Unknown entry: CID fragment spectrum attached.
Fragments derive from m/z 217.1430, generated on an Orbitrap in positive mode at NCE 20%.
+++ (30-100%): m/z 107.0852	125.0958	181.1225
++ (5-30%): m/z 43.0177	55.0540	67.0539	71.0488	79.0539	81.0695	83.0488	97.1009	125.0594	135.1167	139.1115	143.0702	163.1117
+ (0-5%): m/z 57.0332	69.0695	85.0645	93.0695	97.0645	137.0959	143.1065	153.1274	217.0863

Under [M+H]+, neutral M equals 217.1430 - 1.0073 = 216.1357 Da.
How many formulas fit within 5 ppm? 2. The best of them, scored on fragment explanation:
C11H20O4 -2.0 ppm, 66%
C12H21FS +4.3 ppm, 34%
Discriminating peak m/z 125.0958: C11H20O4 explains as C8H13O+; C12H21FS has no candidate.
Highest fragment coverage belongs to C11H20O4, which deviates by -2.0 ppm and has RDBE 2.
Fragment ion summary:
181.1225 C11H17O2+, loss of two waters (H4O2)
125.0958 C8H13O+, loss of C3H8O3
125.0594 C7H9O2+, loss of C4H12O2
107.0852 C8H11+, loss of C3H10O4
81.0695 C6H9+, loss of C5H12O4
Substructure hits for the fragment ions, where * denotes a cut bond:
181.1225 *C(=O)C(C)C1CCC(CC(*)CC)O1
125.0958 *C(CC)CC1CCC(*)O1
125.0594 *C(=O)C(C)C1CCC(*)O1
Compound: Homononactinic acid. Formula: C11H20O4. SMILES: C(C)C(O)CC1CCC(C(C)C(=O)O)O1.
